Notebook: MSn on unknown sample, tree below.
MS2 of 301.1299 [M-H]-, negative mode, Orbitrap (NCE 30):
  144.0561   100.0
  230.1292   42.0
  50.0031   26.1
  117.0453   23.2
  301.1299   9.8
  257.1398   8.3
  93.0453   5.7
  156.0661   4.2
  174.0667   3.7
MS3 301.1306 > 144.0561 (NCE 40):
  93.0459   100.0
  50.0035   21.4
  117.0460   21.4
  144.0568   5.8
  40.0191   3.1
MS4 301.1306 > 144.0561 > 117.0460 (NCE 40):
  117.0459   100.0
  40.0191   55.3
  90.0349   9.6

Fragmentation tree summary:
C15H17N4O3- -(C7H11NO3)-> C8H6N3- -(CHN)-> C7H5N2-
FORMULA: C15H18N4O3
SMILES: C(C)(CC)C(NC(=O)c1cnn(-c2cccnc2)c1)C(=O)O
